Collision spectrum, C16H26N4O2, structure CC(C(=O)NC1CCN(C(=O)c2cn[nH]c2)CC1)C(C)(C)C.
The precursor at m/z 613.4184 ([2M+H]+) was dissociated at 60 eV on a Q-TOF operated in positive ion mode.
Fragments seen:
major: 195.1248,178.0983
moderate: 85.1023,213.1968,95.0244,84.0816,101.1081
minor: 307.2139
Collision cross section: 250.3
